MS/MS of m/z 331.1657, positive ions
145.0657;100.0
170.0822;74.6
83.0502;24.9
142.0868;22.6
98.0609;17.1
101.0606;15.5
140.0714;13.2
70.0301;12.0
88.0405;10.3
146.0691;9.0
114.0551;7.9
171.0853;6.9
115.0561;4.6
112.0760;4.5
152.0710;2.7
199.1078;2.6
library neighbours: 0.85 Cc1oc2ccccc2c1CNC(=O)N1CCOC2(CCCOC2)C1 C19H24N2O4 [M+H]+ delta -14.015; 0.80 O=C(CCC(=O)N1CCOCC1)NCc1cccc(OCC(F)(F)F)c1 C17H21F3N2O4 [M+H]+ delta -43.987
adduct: [M+H]+
formula: C18H22N2O4
precursor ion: C18H23N2O4+
fragments: 170.0822 C8H12NO3+, 145.0657 C10H9O+, 83.0502 C5H7O+
smiles: Cc1oc2ccccc2c1CNC(=O)N1CCOC2(CCOC2)C1
instrument: Bruker timsTOF Pro 2
collision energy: 40 eV
ccs: 175.7
